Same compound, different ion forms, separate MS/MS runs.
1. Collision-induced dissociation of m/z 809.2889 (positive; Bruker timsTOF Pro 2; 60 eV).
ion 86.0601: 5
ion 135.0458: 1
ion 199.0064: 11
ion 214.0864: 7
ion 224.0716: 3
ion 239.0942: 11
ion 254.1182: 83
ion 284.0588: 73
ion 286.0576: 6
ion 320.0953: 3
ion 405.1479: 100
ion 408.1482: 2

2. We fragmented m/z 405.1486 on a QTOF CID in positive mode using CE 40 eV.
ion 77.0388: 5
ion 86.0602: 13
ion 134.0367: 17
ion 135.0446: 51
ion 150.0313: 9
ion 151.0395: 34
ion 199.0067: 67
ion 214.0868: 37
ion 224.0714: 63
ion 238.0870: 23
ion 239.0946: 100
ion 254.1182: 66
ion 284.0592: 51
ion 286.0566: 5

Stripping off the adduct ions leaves 404.1408 from 809.2889 as [2M+H]+, 404.1413 from 405.1486 as [M+H]+.
FORMULA	C20H24N2O5S
FRAGMENTS	from the [2M+H]+ precursor, 405.1479 C20H25N2O5S+, 284.0588 C12H14NO5S+, 254.1182 C16H16NO2+, 199.0064 C8H7O4S+, 86.0601 C4H8NO+
SMILES	COc1ccc(S(=O)(=O)N2CCOCC2)cc1C(=O)Nc1cc(C)cc(C)c1
